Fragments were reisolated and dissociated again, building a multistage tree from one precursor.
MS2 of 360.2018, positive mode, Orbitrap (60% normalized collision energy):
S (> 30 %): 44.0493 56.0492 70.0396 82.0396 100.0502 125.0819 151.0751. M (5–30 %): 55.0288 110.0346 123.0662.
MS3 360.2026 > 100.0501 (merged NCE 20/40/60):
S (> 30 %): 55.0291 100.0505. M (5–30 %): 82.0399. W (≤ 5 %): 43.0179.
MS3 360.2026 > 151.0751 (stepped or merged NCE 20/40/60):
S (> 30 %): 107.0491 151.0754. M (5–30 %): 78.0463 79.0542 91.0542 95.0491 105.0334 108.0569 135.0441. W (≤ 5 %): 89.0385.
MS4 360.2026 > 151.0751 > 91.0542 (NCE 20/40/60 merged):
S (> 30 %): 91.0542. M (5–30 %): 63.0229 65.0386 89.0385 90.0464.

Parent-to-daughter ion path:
C18H26N5O3+ -(C9H15N5O)-> C9H11O2+ -(C2H4O2)-> C7H7+
Which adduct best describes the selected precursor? [M+H]+. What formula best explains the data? C18H25N5O3. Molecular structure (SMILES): COc1ccc(CC(C)CNC(=O)N2CCn3cnnc3C2)cc1OC.
